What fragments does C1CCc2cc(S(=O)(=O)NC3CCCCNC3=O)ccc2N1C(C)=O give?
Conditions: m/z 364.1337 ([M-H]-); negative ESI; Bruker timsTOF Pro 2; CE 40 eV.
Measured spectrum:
63.963, 2 / 130.067, 4 / 132.083, 20 / 174.093, 100 / 189.103, 5 / 190.087, 8 / 195.033, 2 / 196.043, 23 / 211.055, 13 / 238.054, 90 / 253.065, 83 / 322.123, 50 / 364.134, 4
